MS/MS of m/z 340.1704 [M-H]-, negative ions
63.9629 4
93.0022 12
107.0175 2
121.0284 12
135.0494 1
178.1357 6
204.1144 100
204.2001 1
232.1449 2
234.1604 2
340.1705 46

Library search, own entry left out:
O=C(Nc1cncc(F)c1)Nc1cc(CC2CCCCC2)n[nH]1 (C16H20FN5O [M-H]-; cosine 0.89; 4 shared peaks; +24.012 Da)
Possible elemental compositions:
C14H21F2N7O (+0.3 ppm), C9H27N9OS2 (-0.9 ppm), C16H27N3O3S (+1.1 ppm), C14H32NO4PS (-3.8 ppm); 38 CHNOPSFCl formulas within 10 ppm
Formula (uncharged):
C16H27N3O3S
Can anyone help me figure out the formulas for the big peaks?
204.1144 C11H14N3O-; 178.1357 C10H16N3-; 93.0022 C2H5O2S-; 63.9629 O2S-
Propose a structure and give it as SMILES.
CC(C)S(=O)(=O)C(C)C(=O)Nc1cc(CC2CCCCC2)n[nH]1
Instrument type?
Bruker timsTOF Pro 2
Which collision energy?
stepped 20/40/60 eV
Collision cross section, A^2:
190.4
